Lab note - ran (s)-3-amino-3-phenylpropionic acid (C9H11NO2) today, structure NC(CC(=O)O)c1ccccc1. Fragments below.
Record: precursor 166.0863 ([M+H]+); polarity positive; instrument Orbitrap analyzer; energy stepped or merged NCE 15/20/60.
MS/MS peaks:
**abundant [above 30% of base peak]** 79.0539 [C6H7+], 107.0488
**less abundant [5-30%]** 95.0489, 103.0540 [C8H7+], 131.0489 [C9H7O+], 149.0594 [C9H9O2+]
**low abundance [below 5%]** 77.0384 [C6H5+]
